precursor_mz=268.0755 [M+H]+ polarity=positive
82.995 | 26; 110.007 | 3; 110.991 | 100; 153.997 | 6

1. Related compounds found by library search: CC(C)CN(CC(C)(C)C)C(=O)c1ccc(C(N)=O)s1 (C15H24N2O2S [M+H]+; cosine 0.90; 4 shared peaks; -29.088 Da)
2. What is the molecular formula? C11H13N3O3S
3. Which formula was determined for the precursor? C11H14N3O3S+
4. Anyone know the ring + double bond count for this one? 7
5. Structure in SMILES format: CN1CCC(NC(=O)c2ccc(C(N)=O)s2)C1=O
6. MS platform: Bruker timsTOF Pro 2
7. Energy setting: 60 eV
8. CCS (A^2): 160.4
